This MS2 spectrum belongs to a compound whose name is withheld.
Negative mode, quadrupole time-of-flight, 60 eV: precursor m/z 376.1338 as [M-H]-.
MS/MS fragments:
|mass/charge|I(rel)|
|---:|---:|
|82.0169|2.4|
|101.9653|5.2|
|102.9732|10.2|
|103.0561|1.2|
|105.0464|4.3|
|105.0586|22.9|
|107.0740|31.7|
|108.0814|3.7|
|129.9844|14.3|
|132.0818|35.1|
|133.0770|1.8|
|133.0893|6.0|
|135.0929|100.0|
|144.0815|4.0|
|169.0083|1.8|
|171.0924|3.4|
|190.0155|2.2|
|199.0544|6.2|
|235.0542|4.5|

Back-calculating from [M-H]-, 376.1338 + 1.0073 yields a neutral mass of 377.1411 Da.
98 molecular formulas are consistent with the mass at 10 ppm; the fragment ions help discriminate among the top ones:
C18H23N3O4S +0.4 ppm, 100%
C11H23N9O2S2 -1.4 ppm, 100%
C15H24FN3O5S -2.6 ppm, 100%
C13H24ClN7O2S +2.7 ppm, 100%
C12H24N7O3PS +3.1 ppm, 100%
Both C18H23N3O4S and C11H23N9O2S2 annotate the same product ions, yet the formula is C18H23N3O4S (+0.4 ppm, RDBE 9).
Fragment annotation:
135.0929 C8H11N2-, loss of C10H11NO4S
132.0818 C9H10N-, loss of C9H12N2O4S
129.9844 C3H2N2O2S-, loss of C15H20NO2
107.0740 C7H9N-, loss of C11H13N2O4S
105.0586 C7H7N-, loss of C11H15N2O4S
Compound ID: 3-[3-(N-methyl-1-cyclopentyl-1H-pyrazole-4-sulfonamido)phenyl]propanoic acid; molecular formula C18H23N3O4S; SMILES CN(c1cccc(CCC(=O)O)c1)S(=O)(=O)c1cnn(C2CCCC2)c1
Caveat: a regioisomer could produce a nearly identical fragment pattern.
